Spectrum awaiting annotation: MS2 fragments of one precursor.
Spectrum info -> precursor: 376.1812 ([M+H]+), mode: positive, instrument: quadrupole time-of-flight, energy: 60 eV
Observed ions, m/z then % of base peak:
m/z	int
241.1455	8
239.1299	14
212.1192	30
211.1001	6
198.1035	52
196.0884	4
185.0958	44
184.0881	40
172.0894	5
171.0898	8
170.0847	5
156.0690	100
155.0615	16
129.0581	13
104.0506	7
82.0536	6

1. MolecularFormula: C18H25N5O2S
2. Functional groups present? aniline nitrogen, sulfonamide, benzene ring, piperazine, pyrimidine
3. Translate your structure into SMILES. CC(C)N(C)S(=O)(=O)N1CCN(c2ccnc(-c3ccccc3)n2)CC1
